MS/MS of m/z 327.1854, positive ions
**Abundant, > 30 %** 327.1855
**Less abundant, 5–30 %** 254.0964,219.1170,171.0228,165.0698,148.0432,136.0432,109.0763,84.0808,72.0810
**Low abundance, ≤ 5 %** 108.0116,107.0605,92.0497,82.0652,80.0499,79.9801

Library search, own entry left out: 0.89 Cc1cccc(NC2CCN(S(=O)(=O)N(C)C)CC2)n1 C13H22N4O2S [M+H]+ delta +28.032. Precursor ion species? [M+H]+. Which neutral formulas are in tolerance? C15H26N4O2S (+1.5 ppm), C10H21F3N8O (-2.8 ppm), C13H28FN2O4P (+3.2 ppm), C16H27N2O3P (+6.7 ppm), C12H28Cl2N6 (+8.8 ppm); 31 CHNOPSFCl formulas within 10 ppm. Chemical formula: C15H26N4O2S. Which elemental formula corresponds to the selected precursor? C15H27N4O2S+. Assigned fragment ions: 254.0964 C11H16N3O2S+, 219.1170 C9H19N2O2S+, 148.0432 C5H10NO2S+, 136.0432 C4H10NO2S+, 109.0763 C6H9N2+, 84.0808 C5H10N+, 82.0652 C5H8N+, 72.0810 C4H10N+. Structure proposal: CCN(CC)S(=O)(=O)N1CCC(Nc2cccc(C)n2)CC1. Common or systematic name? N,N-diethyl-4-[(6-methylpyridin-2-yl)amino]piperidine-1-sulfonamide. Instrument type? Bruker timsTOF Pro 2. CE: 20/40/60 eV combined. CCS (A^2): 170.9.
